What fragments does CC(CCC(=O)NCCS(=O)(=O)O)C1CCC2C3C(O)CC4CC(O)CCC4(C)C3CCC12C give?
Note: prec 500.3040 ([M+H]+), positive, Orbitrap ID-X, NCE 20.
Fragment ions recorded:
Abundant [over 30%]	464.2829
Less abundant [5 to 30%]	126.0218 / 201.1637 / 339.2680 / 208.0637 / 175.1478 / 215.1793 / 189.1638 / 79.0209 / 288.1261 / 321.2564
Low abundance [up to 5%]	149.1323 / 161.1324 / 203.1791
